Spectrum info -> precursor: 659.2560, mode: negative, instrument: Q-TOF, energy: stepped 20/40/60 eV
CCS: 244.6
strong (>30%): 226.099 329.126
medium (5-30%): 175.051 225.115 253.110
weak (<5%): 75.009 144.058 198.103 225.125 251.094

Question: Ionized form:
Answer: [2M-H]-
Question: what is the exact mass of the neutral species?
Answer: 330.1328
Question: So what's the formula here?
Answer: C16H18N4O4
Question: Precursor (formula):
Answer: C32H35N8O8-
Question: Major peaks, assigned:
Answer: 329.126 C16H17N4O4-, 253.110 C14H13N4O-, 251.094 C14H11N4O-, 226.099 C13H12N3O-, 225.115 C13H13N4-
Question: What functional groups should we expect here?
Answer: carboxylic acid; amide; methoxy; benzene ring; pyrrolidine
Question: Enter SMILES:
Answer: COCC1(C(=O)O)CCCN1C(=O)c1ccc(-n2cnnc2)cc1
